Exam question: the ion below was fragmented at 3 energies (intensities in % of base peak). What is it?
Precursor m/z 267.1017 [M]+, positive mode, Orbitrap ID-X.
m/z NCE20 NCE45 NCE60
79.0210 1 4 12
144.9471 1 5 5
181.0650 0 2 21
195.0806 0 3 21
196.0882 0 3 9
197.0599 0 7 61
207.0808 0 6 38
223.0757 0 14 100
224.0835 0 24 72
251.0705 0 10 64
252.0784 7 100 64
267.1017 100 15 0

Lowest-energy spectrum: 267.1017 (C17H15O3+) on top. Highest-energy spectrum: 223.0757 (C15H11O2+) on top.
What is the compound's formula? C17H15O3+. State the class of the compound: Phenylpropanoids and polyketides > Flavonoids > O-methylated flavonoids. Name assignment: Dracorhodin. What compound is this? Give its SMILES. O(C)c1c(C)c(O)cc2[o+]c(-c3ccccc3)ccc12. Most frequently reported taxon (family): Arecaceae.
